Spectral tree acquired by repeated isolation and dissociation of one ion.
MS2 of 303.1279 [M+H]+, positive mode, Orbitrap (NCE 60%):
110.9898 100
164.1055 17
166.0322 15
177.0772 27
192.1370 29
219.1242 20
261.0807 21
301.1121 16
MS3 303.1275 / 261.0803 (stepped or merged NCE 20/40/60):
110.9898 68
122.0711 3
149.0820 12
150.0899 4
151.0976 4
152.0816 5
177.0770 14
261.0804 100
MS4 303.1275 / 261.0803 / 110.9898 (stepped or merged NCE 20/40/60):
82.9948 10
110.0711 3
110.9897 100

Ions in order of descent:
C15H19N4OS+, minus C3H6 gives C12H13N4OS+, minus C7H10N4 gives C5H3OS+
Formula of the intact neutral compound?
C15H18N4OS
Any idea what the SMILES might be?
Cc1nc(N2CCCC2)nc(C)c1NC(=O)c1cccs1
